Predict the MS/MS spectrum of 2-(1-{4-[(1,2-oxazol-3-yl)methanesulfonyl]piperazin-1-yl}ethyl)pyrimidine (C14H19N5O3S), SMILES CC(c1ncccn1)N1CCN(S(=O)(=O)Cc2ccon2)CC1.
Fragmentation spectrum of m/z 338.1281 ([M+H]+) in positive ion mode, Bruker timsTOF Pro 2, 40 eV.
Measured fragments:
81.0453 <17>
84.0688 <9>
85.0767 <51>
87.0922 <9>
97.0766 <12>
107.0608 <49>
108.0685 <43>
111.0922 <5>
112.1000 <13>
113.1078 <20>
134.0726 <4>
136.0872 <16>
150.1030 <23>
162.1030 <7>
193.1452 <29>
258.0912 <100>
Ion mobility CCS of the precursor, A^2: 174.1
